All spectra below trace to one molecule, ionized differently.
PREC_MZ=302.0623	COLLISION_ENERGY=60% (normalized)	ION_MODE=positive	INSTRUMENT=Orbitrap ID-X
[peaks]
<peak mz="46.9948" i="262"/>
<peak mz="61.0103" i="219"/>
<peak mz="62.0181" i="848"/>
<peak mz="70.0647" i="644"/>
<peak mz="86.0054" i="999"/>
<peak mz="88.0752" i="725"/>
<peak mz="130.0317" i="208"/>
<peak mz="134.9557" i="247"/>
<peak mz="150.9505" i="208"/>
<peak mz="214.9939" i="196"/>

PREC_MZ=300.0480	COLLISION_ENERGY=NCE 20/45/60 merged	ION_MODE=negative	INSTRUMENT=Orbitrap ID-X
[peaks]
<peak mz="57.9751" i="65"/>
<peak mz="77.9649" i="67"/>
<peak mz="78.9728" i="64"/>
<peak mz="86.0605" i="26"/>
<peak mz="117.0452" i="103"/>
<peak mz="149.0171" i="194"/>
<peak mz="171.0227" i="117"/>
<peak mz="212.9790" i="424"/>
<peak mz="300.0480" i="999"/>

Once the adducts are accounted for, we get 301.0550 from 302.0623 as [M+H]+, 301.0553 from 300.0480 as [M-H]-.
Based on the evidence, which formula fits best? C11H15N3O3S2. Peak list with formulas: from the [M-H]- precursor, 212.9790 C7H5N2O2S2-, 171.0227 C6H7N2O2S-, 149.0171 C7H5N2S-, 77.9649 NO2S-, 57.9751 CNS-. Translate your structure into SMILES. NS(=O)(=O)c1ccc(NC(=S)N2CCOCC2)cc1.
